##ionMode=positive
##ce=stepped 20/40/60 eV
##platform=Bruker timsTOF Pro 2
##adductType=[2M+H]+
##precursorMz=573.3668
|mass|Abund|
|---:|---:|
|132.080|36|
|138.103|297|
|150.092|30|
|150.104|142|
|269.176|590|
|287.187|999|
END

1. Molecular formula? C16H22N4O
2. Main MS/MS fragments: 287.187 C16H23N4O+, 269.176 C16H21N4+, 138.103 C7H12N3+
3. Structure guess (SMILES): Cc1ccc(CO)cc1NCc1nnc2n1CCCCC2
